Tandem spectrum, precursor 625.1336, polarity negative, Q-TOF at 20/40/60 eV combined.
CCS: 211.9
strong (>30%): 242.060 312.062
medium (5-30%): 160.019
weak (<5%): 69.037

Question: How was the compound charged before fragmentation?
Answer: [2M-H]-
Question: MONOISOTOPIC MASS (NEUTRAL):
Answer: 313.0708
Question: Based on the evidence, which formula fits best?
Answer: C10H14F3N3O3S
Question: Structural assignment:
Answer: Cn1nccc1S(=O)(=O)N1CCC(O)(C(F)(F)F)CC1
Question: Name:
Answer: 1-[(1-methyl-1H-pyrazol-5-yl)sulfonyl]-4-(trifluoromethyl)piperidin-4-ol
